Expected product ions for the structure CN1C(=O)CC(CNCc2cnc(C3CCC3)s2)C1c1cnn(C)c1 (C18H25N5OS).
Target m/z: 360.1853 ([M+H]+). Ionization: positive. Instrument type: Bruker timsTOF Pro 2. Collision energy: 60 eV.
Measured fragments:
abundant, above 30% of base peak | 118.0657 124.0222
less abundant, 5-30% | 91.0549 97.0111 98.0063 112.0218 121.0767 135.0266 152.0534 153.0493
Collision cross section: 185.3
